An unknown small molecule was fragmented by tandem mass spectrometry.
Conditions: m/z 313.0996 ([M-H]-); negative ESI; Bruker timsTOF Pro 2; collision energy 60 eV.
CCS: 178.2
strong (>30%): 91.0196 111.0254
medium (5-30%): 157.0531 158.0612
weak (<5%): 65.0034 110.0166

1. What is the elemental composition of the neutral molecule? C17H15FN2O3
2. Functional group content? amide; lactam; phenol; benzene ring; aryl fluoride
3. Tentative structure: CC(NC(=O)c1c(O)cccc1F)c1ccc2c(c1)CC(=O)N2
